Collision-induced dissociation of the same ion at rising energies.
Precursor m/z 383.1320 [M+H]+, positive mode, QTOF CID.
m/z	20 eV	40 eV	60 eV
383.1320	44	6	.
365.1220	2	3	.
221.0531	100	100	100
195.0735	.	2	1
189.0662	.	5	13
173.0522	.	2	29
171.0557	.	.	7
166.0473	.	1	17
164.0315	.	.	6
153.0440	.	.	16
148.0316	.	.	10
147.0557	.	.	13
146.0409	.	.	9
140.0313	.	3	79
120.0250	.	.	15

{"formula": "C20H16F2N4O2", "smiles": "Cc1cn(-c2c(F)cccc2F)nc1C(=O)Nc1ccc2c(c1)CCC(=O)N2"}
